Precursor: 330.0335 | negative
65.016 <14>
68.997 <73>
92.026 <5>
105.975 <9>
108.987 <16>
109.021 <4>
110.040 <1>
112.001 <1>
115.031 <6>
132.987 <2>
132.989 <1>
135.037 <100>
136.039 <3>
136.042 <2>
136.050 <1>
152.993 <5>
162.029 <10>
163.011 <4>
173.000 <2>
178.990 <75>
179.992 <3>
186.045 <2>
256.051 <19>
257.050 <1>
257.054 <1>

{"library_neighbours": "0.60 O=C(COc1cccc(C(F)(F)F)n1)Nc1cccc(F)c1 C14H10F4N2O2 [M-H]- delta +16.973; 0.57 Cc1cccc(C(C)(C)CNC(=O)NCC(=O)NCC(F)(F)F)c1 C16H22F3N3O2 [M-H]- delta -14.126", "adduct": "[M-H]-", "neutral_mass": "331.0402", "formula": "C13H9F4N3OS", "precursor_ion": "C13H8F4N3OS-", "fragments": "178.990 C5H2F3N2S-; 108.987 C4HN2S-; 68.997 CF3-", "smiles": "O=C(CSc1nccc(C(F)(F)F)n1)Nc1cccc(F)c1", "instrument": "Bruker timsTOF Pro 2", "collision_energy": "60 eV", "ccs": "171.8"}
